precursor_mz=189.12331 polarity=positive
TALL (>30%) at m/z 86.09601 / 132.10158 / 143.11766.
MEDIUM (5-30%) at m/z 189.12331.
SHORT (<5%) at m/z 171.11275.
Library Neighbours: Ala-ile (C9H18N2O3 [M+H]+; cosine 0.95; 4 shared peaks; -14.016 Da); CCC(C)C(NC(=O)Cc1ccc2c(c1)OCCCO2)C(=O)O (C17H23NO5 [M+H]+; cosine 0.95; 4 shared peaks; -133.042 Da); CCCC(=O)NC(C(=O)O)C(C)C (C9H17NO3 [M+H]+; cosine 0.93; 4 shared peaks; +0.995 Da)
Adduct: [M+H]+
Candidate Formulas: C8H16N2O3 (-0.3 ppm)
Formula: C8H16N2O3
Precursor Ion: C8H17N2O3+
Neutral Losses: H2O (water) to 171.11275; CH2O2 (formic acid (or H2O + CO)) to 143.11766
Diagnostic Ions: 86.09601 = leucine/isoleucine immonium
Smiles: CC(C)CC(NC(=O)CN)C(=O)O
Name: Glycyl-L-leucine
Instrument: Orbitrap ID-X
Collision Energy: NCE 15%
